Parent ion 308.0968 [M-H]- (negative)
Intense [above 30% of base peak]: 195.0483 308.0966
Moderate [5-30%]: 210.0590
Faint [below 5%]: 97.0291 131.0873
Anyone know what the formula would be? C15H19NO4S. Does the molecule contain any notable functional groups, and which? carboxylic acid, sulfonamide, benzene ring. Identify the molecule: 2-(5,6,7,8-tetrahydronaphthalene-2-sulfonamido)pent-4-enoic acid. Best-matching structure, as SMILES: C=CCC(NS(=O)(=O)c1ccc2c(c1)CCCC2)C(=O)O. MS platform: Bruker timsTOF Pro 2. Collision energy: 20 eV. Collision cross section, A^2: 173.9.
